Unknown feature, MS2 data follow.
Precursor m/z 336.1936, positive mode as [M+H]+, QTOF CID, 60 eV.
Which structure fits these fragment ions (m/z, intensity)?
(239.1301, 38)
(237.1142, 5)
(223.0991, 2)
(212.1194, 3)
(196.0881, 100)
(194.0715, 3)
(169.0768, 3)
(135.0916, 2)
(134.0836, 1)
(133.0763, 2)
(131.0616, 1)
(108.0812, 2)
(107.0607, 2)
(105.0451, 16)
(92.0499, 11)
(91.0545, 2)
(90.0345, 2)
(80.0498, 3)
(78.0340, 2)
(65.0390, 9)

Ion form [M+H]+; neutral M computed as 336.1936 - 1.0073 = 335.1863.
Candidates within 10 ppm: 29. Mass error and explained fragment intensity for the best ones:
C18H21N7 +1.4 ppm, 100%
C17H25F4NO -2.7 ppm, 86%
C10H25N9O2S +3.4 ppm, 90%
C22H25NO2 -6.6 ppm, 86%
The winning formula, C18H21N7, shows a +1.4 ppm deviation and RDBE 12.
Breaking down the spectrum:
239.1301 C14H15N4+, loss of C4H7N3
237.1142 C14H13N4+, loss of C4H9N3
196.0881 C12H10N3+, loss of C6H12N4
105.0451 C6H5N2+, loss of C12H17N5
Everything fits CCc1nncn1CCNc1nc(-c2cccnc2)nc2c1CCC2, a C18H21N7 molecule.
